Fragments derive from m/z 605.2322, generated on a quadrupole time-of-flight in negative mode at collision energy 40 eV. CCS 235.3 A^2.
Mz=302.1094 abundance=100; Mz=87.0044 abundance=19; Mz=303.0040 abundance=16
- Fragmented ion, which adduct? [2M-H]-
- Anyone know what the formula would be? C13H16F3N3O2
- Enter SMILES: O=C(NCC1(C2(O)CCC2)CC1)c1cc(C(F)(F)F)n[nH]1
- What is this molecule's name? N-{[1-(1-hydroxycyclobutyl)cyclopropyl]methyl}-3-(trifluoromethyl)-1H-pyrazole-5-carboxamide
